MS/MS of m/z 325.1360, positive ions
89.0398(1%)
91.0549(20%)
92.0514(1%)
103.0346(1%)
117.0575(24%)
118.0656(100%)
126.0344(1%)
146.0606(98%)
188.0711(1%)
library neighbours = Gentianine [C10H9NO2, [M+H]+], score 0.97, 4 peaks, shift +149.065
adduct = [M+H]+
candidate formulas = C16H18F2N2O3 (+0.5 ppm), C9H18F2N8OS (-1.6 ppm), C10H19F2N6O2P (+3.7 ppm); 50 CHNOPSFCl formulas within 10 ppm
formula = C16H18F2N2O3
fragments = 146.0606 C9H8NO+, 118.0656 C8H8N+, 117.0575 C8H7N+
smiles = CC(=O)N1CCc2cc(C(=O)N3CC(F)(F)CC3CO)ccc21
instrument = Bruker timsTOF Pro 2
collision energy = 60 eV
ccs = 246.7
